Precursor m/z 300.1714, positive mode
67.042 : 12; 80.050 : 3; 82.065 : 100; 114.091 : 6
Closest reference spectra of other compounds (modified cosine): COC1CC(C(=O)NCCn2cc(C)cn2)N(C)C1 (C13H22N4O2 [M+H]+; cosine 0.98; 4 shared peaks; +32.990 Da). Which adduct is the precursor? [M+H]+. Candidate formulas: C17H21N3O2 (+2.5 ppm), C16H26ClNO2 (-3.6 ppm), C12H21F4N3O (+6.8 ppm), C12H19F2N7 (-9.6 ppm); 22 CHNOPSFCl formulas within 10 ppm. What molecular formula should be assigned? C17H21N3O2. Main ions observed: 114.091 C6H12NO+; 82.065 C5H8N+; 67.042 C4H5N+. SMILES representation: COC1CC(C(=O)NC2(c3cccc(C#N)c3)CC2)N(C)C1. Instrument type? Bruker timsTOF Pro 2. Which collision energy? 60 eV. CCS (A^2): 174.3.
